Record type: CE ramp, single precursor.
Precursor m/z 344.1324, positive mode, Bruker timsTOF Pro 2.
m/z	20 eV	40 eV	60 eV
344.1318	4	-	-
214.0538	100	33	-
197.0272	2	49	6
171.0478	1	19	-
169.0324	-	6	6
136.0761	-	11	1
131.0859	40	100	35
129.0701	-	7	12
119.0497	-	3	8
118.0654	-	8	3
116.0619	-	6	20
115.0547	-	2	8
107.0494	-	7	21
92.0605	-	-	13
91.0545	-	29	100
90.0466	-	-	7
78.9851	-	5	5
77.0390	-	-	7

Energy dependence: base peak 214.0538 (C9H12NO3S+) at low CE -> 91.0545 (C7H7+) at high CE.
Adduct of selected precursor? [M+H]+
So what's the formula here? C19H21NO3S
Can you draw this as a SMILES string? Cc1ccc(S(C)(=O)=O)cc1C(=O)NC1(C)Cc2ccccc2C1
